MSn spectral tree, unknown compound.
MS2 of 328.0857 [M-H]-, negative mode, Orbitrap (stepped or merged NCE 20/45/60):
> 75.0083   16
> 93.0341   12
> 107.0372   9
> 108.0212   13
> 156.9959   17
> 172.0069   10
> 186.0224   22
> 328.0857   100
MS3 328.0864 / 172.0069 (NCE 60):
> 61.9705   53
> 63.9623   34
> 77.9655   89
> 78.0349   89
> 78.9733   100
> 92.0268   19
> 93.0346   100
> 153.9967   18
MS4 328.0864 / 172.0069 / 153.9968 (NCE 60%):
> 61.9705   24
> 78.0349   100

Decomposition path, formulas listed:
C14H18NO6S-, minus C8H12O3 gives C6H6NO3S-, minus H2O gives C6H4NO2S-
formula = C14H19NO6S
smiles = COc1ccccc1S(=O)(=O)N1CCC(OCC(=O)O)CC1
